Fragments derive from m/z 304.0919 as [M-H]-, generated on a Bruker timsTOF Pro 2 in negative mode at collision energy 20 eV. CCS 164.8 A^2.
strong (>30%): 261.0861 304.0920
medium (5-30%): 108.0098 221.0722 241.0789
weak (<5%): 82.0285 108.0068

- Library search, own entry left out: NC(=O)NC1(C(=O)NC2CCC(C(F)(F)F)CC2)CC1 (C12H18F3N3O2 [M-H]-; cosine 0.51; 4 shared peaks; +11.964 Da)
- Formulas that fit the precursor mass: C12H14F3N3O3 (+1.5 ppm), C9H19Cl2F2N5 (+2.0 ppm), C8H13F2N9S (+3.0 ppm), C15H13F2N3O2 (+5.2 ppm), C14H15N3O5 (-6.5 ppm); 43 CHNOPSFCl formulas within 10 ppm
- Formula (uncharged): C12H14F3N3O3
- Resolved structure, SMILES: O=C(Cn1ccc(=O)[nH]c1=O)N1CCCC(C(F)(F)F)C1
